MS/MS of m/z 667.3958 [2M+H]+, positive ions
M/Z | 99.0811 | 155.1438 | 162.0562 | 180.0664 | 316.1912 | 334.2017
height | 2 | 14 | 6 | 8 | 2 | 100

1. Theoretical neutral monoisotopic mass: 333.1940
2. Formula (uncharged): C19H27NO4
3. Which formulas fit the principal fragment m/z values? 334.2017 C19H28NO4+; 180.0664 C9H10NO3+; 162.0562 C9H8NO2+; 155.1438 C10H19O+
4. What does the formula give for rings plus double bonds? 7
5. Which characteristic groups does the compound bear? carboxylic acid; amide; benzene ring
6. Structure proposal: CC(C)(C)C1OCCCC1CNC(=O)Cc1cccc(C(=O)O)c1
7. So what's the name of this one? 3-({[(2-tert-butyloxan-3-yl)methyl]carbamoyl}methyl)benzoic acid
8. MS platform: Bruker timsTOF Pro 2
9. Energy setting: stepped 20/40/60 eV
10. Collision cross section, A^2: 263.0
